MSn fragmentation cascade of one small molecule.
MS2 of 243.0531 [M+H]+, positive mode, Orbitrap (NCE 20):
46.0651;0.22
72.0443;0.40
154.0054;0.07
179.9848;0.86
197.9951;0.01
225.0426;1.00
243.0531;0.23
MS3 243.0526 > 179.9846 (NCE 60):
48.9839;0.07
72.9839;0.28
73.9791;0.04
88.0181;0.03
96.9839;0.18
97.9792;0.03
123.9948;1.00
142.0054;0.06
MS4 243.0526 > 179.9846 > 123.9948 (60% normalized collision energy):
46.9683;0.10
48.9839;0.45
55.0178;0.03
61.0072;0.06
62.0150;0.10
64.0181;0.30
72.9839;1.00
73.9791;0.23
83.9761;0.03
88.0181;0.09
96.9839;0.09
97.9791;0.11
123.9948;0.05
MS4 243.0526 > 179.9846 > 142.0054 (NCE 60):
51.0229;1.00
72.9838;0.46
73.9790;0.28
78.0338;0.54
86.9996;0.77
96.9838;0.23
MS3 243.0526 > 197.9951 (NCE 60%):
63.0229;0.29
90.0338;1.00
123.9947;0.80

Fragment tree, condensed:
C10H12ClN2O3+ -(C2H9NO)-> C8H3ClNO2+ -(C2O2)-> C6H3ClN+
C10H12ClN2O3+ -(C2H7N)-> C8H5ClNO3+
Predicted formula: C10H11ClN2O3. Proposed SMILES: CN(C)C(=O)Nc1ccc(Cl)c(C(=O)O)c1.
